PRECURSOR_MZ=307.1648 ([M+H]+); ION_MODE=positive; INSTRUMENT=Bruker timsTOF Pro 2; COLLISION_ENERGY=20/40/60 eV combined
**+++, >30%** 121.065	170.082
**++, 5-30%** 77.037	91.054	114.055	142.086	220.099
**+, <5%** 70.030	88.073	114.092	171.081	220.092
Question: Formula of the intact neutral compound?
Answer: C16H22N2O4
Question: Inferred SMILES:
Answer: COc1cccc(CNC(=O)CCC(=O)N2CCOCC2)c1
